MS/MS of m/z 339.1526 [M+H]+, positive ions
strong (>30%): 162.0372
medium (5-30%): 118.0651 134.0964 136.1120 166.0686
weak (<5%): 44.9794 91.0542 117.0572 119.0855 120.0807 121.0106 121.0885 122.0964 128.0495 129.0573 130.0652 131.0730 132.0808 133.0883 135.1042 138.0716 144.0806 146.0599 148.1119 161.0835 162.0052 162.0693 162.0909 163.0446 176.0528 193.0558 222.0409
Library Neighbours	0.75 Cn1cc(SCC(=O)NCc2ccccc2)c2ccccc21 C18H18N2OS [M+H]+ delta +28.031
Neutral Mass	338.1453
Formula	C20H22N2OS
Fragments	166.0686 C9H12NS+, 162.0372 C9H8NS+, 134.0964 C9H12N+
Smiles	Cc1cc(C)c(NC(=O)CSc2cn(C)c3ccccc23)c(C)c1
Instrument	Orbitrap ID-X
Collision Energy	NCE 60
